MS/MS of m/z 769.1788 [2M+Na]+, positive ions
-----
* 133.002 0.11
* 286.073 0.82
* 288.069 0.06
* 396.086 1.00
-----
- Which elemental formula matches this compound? C17H16ClN5O3
- Note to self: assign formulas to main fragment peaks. 133.002 C4H2N2NaO2+
- Report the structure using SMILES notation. O=C(Nc1ccon1)N1CCCC(c2nc(-c3ccc(Cl)cc3)no2)C1
- Compound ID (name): 3-[3-(4-chlorophenyl)-1,2,4-oxadiazol-5-yl]-N-(1,2-oxazol-3-yl)piperidine-1-carboxamide
- MS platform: Bruker timsTOF Pro 2
- Energy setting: 60 eV
- CCS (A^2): 256.4
